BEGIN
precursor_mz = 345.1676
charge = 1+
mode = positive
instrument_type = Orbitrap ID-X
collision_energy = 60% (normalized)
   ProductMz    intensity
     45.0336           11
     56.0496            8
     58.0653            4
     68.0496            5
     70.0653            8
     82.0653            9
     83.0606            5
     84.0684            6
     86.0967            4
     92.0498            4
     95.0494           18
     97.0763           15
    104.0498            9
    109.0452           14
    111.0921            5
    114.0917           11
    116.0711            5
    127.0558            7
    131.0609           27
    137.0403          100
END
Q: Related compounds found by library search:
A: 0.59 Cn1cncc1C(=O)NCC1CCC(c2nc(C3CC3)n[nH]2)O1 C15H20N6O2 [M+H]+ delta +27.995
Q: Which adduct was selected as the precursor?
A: [M+H]+
Q: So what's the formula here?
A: C16H20N6O3
Q: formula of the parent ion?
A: C16H21N6O3+
Q: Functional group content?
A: amide; methoxy; benzene ring; piperazine
Q: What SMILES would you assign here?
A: COCC(=O)N1CCN(C(=O)Cn2nnnc2-c2ccccc2)CC1
